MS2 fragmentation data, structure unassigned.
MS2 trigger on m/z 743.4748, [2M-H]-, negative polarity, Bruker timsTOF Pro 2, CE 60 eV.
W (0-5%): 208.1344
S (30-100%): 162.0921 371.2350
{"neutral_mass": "372.2413", "precursor_ion": "C44H63N4O6-", "fragments": "371.2350 C22H31N2O3-; 208.1344 C12H18NO2-; 162.0921 C10H12NO-", "formula": "C22H32N2O3", "rdbe": "8", "groups": "amide, phenol, benzene ring", "smiles": "CC1CCN(C(=O)C2CCC(NC(=O)C(C)(C)C)CC2)c2c(O)cccc21"}
